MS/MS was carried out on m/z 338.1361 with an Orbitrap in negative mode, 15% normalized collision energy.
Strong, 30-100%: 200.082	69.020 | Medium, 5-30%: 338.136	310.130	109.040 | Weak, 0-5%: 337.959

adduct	[M-H]-
formula	C16H17N7O2
rdbe	12
smiles	Cn1ccnc1C(=O)c1cccc(NC(=O)CCCn2cnnn2)c1
